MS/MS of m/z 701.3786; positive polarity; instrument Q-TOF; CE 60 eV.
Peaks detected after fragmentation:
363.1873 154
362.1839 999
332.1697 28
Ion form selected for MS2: [2M+Na]+. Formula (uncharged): C20H25N3O2. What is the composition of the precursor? C40H50N6NaO4+. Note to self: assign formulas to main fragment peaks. 362.1839 C20H25N3NaO2+.
